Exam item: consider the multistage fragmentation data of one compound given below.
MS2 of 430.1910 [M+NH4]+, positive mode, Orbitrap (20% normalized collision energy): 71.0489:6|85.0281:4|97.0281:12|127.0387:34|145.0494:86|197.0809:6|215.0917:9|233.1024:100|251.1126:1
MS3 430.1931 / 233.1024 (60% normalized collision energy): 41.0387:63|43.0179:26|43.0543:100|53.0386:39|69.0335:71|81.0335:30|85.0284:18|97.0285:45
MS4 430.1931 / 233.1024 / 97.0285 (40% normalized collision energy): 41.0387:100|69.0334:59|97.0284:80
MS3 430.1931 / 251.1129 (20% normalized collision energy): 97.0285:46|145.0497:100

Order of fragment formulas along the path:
C16H32NO12+, minus C6H15NO6 gives C10H17O6+, minus C5H12O4 gives C5H5O2+
C16H32NO12+, minus C6H13NO5 gives C10H19O7+
Q: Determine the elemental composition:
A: C16H28O12
Q: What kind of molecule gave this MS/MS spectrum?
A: Carbohydrates and carbohydrate conjugates
Q: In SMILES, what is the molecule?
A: CC(C)C(=O)OC1C(O)C(CO)OC(OC2OC(CO)C(O)C(O)C2O)C1O
